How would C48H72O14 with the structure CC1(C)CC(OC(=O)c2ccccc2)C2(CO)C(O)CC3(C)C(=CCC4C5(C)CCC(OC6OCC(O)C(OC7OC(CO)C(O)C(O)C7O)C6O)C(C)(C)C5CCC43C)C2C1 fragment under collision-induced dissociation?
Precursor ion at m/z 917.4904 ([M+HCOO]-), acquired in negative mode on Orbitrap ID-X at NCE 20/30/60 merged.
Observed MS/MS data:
strong (>30%): 71.0134 [C3H3O2-] 73.0292 [C3H5O2-] 85.0291 [C4H5O2-] 101.0241 [C4H5O3-] 113.0241 [C5H5O3-] 121.0292 [C7H5O2-] 161.0452 [C6H9O5-]
medium (5-30%): 89.0241 [C3H5O3-]
